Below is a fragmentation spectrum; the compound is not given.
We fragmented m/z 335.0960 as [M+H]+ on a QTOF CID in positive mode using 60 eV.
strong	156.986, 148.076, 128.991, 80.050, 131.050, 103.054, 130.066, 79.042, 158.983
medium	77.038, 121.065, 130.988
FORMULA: C17H16ClFN2O2
SMILES: CN(C(=O)c1ccc(F)cc1Cl)C1CCOC1c1cccnc1
